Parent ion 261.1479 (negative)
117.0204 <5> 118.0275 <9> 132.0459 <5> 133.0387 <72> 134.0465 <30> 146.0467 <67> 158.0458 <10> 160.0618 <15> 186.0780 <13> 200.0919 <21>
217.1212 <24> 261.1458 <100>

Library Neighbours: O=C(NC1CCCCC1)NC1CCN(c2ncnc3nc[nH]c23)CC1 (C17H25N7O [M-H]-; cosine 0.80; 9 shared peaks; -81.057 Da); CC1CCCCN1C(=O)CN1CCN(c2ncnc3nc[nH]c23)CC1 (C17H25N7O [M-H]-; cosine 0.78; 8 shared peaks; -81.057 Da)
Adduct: [M-H]-
Candidate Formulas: C10H23N4O2P (-2.6 ppm), C12H18N6O (+3.7 ppm), C14H24F2S (-5.7 ppm), C17H20F2 (+7.1 ppm); 12 CHNOPSFCl formulas within 10 ppm
Formula: C12H18N6O
Diagnostic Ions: 134.0465 = deprotonated adenine
Rdbe: 7
Smiles: OCCNC1CCN(c2ncnc3nc[nH]c23)CC1
Instrument: Bruker timsTOF Pro 2
Collision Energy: 40 eV
Ccs: 166.6
